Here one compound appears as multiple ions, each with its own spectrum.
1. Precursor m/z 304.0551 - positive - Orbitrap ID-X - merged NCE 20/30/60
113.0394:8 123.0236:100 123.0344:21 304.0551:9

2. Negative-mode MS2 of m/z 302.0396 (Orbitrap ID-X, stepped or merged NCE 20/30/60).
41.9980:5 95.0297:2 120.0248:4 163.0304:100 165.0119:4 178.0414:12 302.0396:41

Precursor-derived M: 303.0478 from 304.0551 as [M+H]+; 303.0469 from 302.0396 as [M-H]-.
Molecular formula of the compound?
C14H10FN3O2S
Fragment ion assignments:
from the [M-H]- precursor, 120.0248 C7H3FN-; 41.9980 CNO-
SMILES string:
O=C(Nc1nnc(Cc2cccs2)o1)c1ccc(F)cc1
